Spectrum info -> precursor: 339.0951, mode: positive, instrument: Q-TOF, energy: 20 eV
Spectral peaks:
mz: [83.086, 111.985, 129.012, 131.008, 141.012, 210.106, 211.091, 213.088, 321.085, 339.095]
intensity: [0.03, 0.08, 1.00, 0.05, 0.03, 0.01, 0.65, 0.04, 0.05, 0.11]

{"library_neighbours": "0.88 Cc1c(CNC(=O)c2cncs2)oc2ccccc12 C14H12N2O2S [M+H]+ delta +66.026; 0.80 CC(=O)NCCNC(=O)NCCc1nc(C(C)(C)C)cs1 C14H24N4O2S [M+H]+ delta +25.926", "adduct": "[M+H]+", "neutral_mass": "338.0871", "formula": "C14H18N4O2S2", "fragments": "321.085 C14H17N4OS2+, 211.091 C10H15N2OS+, 129.012 C4H5N2OS+, 111.985 C4H2NOS+", "neutral_losses": "H2O (water) to 321.085", "groups": "amide, thiazole", "smiles": "CCC(CC)(CNC(=O)c1cscn1)NC(=O)c1cscn1"}
